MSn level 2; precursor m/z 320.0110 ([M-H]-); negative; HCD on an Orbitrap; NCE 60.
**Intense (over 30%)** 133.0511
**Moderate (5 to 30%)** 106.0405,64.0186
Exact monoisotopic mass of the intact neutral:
321.0184
Formula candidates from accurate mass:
C13H9Cl2N5O (-0.4 ppm), C11H7F4N3O2S (-3.8 ppm), C9HF2N9O3 (+3.8 ppm); 44 CHNOPSFCl formulas within 5 ppm
So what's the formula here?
C13H9Cl2N5O
Rings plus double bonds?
11
Structure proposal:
Cc1nnc2ccc(C(=O)Nc3cccc(Cl)c3Cl)nn12
Molecule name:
N-(2,3-Dichlorophenyl)-3-methyl-[1,2,4]triazolo[4,3-b]pyridazine-6-carboxamide
